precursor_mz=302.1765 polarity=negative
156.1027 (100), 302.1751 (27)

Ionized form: [M-H]-
Neutral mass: 303.1834
What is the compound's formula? C18H25NO3
Peak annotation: 156.1027 C8H14NO2-
Total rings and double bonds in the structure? 7
Structure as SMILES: Cc1ccc(CCC(=O)N2CCCCC2CCC(=O)O)cc1
MS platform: Bruker timsTOF Pro 2
CE: 20 eV
Collision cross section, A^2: 187.1
